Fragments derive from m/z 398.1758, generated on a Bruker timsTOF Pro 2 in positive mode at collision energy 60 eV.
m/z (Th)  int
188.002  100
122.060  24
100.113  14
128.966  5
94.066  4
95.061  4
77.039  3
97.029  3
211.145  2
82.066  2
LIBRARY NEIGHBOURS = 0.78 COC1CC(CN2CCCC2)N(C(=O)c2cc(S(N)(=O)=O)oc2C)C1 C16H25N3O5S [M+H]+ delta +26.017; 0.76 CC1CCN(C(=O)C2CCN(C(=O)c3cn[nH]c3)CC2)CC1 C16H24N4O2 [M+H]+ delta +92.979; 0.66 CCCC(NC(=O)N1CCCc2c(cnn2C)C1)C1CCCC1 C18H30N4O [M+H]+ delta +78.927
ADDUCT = [M+H]+
CANDIDATE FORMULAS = C18H27N3O5S (+3.5 ppm), C24H20FN5 (-4.4 ppm), C18H30F3NOS2 (-9.0 ppm), C14H20F5N7O (+9.0 ppm), C15H29Cl2N5O3 (+9.5 ppm); 98 CHNOPSFCl formulas within 10 ppm
FORMULA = C18H27N3O5S
PRECURSOR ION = C18H28N3O5S+
SMILES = Cc1oc(S(N)(=O)=O)cc1C(=O)N1CCC(C(=O)N2CCCC(C)C2)CC1
